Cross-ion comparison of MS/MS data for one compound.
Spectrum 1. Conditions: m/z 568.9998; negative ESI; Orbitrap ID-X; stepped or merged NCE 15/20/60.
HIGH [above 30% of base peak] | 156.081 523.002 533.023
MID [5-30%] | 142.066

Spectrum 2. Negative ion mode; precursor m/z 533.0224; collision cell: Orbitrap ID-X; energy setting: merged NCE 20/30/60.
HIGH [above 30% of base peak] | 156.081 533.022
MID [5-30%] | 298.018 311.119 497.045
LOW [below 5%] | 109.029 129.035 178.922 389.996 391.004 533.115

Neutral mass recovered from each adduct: 534.0304 from 568.9998 as [M+Cl]-, 534.0297 from 533.0224 as [M-H]-.
{"formula": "C25H18Cl3FN2O4", "fragments": "from the [M+Cl]- precursor, 533.023 C25H17Cl3FN2O4-, 156.081 C11H10N-, 142.066 C10H8N-", "smiles": "Cc1cn(C(=O)c2c(-c3c(Cl)cc(Cl)cc3Cl)noc2C(C)(C)F)c2cccc(C=CC(=O)O)c12", "name": "Safusidenib"}
